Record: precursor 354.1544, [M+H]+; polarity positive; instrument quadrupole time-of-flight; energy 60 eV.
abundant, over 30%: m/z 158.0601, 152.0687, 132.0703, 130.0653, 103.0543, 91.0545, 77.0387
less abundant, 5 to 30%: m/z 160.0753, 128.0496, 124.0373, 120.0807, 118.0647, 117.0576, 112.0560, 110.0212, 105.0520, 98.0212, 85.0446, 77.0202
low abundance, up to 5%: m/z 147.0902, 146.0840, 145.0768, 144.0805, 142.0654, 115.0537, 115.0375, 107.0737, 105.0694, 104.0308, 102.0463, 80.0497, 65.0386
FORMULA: C16H18F3N5O
SMILES: Cc1cccc(-n2cc(C(=O)N3CC(N)CCC3C(F)(F)F)nn2)c1
